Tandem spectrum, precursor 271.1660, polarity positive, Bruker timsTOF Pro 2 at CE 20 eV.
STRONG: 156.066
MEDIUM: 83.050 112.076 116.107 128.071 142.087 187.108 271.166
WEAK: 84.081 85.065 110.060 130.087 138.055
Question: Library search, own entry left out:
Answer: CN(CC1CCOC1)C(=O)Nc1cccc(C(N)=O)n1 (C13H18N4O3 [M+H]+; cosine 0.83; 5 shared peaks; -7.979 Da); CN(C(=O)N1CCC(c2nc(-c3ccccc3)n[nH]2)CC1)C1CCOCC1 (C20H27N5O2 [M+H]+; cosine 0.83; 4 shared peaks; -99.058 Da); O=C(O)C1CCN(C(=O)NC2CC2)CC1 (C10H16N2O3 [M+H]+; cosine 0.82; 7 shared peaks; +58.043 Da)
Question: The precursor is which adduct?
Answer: [M+H]+
Question: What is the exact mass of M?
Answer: 270.1580
Question: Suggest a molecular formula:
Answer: C13H22N2O4
Question: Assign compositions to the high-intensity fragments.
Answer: 156.066 C7H10NO3+, 142.087 C7H12NO2+, 128.071 C6H10NO2+, 116.107 C6H14NO+, 83.050 C5H7O+
Question: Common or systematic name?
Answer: 1-[methyl(oxan-4-yl)carbamoyl]piperidine-4-carboxylic acid
Question: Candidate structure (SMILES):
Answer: CN(C(=O)N1CCC(C(=O)O)CC1)C1CCOCC1
